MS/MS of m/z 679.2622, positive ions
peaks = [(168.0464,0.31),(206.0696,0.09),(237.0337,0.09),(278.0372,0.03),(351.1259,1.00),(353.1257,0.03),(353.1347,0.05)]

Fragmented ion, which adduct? [2M+Na]+
Mass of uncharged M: 328.1358
So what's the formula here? C17H20N4OS
MS2 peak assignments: 351.1259 C17H20N4NaOS+, 206.0696 C11H9N3Na+, 168.0464 C6H11NNaOS+
Proposed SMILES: CCC(C)NC(=O)CSc1nnc2cc(C)c3ccccc3n12
Compound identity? N-(butan-2-yl)-2-({5-methyl-[1,2,4]triazolo[4,3-a]quinolin-1-yl}sulfanyl)acetamide
Instrument: Bruker timsTOF Pro 2
Energy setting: 60 eV
CCS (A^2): 255.4
